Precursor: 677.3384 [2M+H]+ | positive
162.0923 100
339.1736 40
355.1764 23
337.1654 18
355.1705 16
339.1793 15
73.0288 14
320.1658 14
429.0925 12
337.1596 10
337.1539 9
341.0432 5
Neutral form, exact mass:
338.1664
Which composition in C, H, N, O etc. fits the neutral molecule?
C17H26N2O3S
How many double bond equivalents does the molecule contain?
6
Annotated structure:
Cc1cc(C(=O)NC2CCCCC2S(C)(=O)=O)c(C)n1C1CC1
Instrument:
Bruker timsTOF Pro 2
Which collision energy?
stepped 20/40/60 eV
